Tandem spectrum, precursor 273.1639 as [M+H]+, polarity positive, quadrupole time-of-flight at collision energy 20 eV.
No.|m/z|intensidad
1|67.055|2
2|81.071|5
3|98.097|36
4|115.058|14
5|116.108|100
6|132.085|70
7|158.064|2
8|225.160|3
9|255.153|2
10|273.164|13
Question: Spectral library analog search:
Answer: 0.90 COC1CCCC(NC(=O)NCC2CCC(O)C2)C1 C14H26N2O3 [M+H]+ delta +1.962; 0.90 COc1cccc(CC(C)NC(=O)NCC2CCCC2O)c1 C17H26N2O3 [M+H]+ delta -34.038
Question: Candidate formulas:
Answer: C8H19F3N6O (-2.3 ppm), C13H24N2O2S (+2.8 ppm), C18H21FO (-3.7 ppm); 11 CHNOPSFCl formulas within 10 ppm
Question: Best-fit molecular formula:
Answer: C13H24N2O2S
Question: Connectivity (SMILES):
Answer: CSC1CCC(NC(=O)NC2CCCCC2O)C1
